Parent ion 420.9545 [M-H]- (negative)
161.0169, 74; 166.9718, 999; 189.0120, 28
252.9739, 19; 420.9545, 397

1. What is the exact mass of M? 421.9620
2. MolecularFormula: C17H11ClN2O3S3
3. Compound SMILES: CS(=O)(=O)c1ccc2nc(NC(=O)c3sc4ccccc4c3Cl)sc2c1
4. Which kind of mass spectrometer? Orbitrap ID-X
5. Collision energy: merged NCE 20/45/60
